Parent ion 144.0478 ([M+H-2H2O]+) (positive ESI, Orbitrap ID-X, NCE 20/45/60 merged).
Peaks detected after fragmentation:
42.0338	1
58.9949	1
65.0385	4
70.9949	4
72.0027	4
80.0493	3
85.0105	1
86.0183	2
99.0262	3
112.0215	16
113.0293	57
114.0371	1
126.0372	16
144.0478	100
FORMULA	C6H13NO3S
CLASS	Amino acids, peptides, and analogues
SMILES	NC(CSCCCO)C(=O)O
NAME	Fudosteine
